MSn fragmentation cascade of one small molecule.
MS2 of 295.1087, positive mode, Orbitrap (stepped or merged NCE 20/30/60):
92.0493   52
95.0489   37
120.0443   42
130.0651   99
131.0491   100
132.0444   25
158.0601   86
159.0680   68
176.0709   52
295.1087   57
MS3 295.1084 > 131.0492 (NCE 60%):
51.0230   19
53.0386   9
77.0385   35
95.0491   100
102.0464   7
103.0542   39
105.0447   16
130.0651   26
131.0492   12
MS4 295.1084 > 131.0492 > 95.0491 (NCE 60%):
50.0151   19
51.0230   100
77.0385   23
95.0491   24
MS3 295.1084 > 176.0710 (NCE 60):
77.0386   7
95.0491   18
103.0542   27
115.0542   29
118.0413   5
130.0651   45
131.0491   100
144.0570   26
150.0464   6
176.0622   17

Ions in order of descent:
C17H15N2O3+ -(C8H8N2O2)-> C9H7O+ -(C3)-> C6H7O+
C17H15N2O3+ -(C7H5NO)-> C10H10NO2+
Adduct: [M+H]+
Formula: C17H14N2O3
Smiles: O=C(Nc1ccccc1)C12CC1C(=NO)c1ccccc1O2
Name: PHCCC
